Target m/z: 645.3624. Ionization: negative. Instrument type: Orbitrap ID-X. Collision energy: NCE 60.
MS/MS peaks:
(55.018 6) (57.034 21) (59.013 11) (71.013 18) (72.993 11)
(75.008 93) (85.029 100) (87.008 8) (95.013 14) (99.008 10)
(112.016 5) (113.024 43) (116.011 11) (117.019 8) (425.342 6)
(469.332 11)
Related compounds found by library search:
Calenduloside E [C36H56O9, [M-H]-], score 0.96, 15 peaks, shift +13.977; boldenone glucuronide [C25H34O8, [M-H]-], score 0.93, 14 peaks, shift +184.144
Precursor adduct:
[M-H]-
Possible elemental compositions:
C24H56FN10O3PS2 (-0.5 ppm), C43H51ClN2O (+1.1 ppm), C37H52F2O7 (+2.4 ppm), C36H54O10 (-3.1 ppm), C33H55FO11 (-4.9 ppm); 212 CHNOPSFCl formulas within 5 ppm
What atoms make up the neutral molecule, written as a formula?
C36H54O10
Top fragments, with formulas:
113.024 C5H5O3-, 85.029 C4H5O2-, 75.008 C2H3O3-
Is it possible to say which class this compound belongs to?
Lipids and lipid-like molecules / Prenol lipids
Biosynthetic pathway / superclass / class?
Terpenoids / Triterpenoids / Oleanane triterpenoids
What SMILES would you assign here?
CC1(C(=O)O)CCC2(C)CCC3(C)C(=CC(=O)C4C5(C)CCC(OC6OC(C(=O)O)C(O)C(O)C6O)C(C)(C)C5CCC43C)C2C1
Title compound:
Monoglucuronylglycyrrhetinic acid
Family-level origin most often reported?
Fabaceae
